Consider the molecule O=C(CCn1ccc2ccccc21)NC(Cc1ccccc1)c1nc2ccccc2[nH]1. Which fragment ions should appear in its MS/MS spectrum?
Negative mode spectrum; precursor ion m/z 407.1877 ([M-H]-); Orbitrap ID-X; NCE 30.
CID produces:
70.029	4	C3H4NO-
116.049	100	C8H6N-
219.091	35	C15H11N2-
236.117	6	C15H14N3-
290.128	52	C18H16N3O-
